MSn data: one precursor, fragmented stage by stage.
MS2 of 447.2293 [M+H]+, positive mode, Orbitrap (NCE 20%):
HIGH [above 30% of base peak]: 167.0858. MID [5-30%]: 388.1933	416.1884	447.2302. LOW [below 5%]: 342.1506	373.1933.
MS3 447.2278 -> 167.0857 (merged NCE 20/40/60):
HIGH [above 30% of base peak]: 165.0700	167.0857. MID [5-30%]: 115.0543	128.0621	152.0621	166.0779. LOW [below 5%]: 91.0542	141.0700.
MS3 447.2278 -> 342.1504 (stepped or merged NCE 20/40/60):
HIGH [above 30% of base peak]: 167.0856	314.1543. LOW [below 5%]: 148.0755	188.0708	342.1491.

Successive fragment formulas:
C27H31N2O4+ -(C14H20N2O4)-> C13H11+
C27H31N2O4+ -(C4H11NO2)-> C23H20NO2+
formula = C27H30N2O4
name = Fumarate hydratase-IN-1
smiles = CCOC(=O)C12CCCC=C1N(Cc1ccc(-c3ccccc3)cc1)C(=O)C2CC(=O)NC
